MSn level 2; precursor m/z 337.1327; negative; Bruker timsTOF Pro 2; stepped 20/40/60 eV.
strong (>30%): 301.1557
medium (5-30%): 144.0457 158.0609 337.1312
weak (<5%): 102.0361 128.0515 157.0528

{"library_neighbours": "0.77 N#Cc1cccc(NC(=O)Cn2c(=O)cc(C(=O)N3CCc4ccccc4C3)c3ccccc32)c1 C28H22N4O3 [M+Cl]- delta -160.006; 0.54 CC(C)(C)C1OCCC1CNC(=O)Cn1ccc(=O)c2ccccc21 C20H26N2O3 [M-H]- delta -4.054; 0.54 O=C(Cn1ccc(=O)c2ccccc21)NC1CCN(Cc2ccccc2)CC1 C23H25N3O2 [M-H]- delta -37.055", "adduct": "[M+Cl]-", "formula": "C17H22N2O3", "fragments": "301.1557 C17H21N2O3-; 158.0609 C10H8NO-; 144.0457 C9H6NO-", "smiles": "CC(C)(O)C(C)(C)NC(=O)Cn1ccc(=O)c2ccccc21"}
